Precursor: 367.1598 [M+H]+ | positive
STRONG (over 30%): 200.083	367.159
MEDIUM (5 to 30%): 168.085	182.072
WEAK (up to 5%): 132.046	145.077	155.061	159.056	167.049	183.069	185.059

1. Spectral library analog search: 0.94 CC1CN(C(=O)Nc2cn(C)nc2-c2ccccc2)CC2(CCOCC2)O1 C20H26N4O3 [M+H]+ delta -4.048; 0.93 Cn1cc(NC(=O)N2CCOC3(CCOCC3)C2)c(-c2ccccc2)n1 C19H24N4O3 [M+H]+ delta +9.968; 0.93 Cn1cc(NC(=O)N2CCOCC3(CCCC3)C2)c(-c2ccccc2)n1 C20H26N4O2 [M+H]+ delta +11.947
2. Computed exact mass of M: 366.1514
3. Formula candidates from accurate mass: C20H22N4OS (+3.0 ppm), C22H20F2N2O (-5.0 ppm), C15H22F4N4S (+6.5 ppm), C20H19FN4O2 (+9.1 ppm), C20H25F2O2P (-9.6 ppm); 80 CHNOPSFCl formulas within 10 ppm
4. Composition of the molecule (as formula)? C20H22N4OS
5. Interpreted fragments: 200.083 C11H10N3O+; 182.072 C11H8N3+; 168.085 C9H14NS+; 155.061 C10H7N2+
6. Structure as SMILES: Cn1cc(NC(=O)N2CCC(c3ccsc3)CC2)c(-c2ccccc2)n1
7. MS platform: Bruker timsTOF Pro 2
8. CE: 20/40/60 eV combined
9. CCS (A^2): 198.7
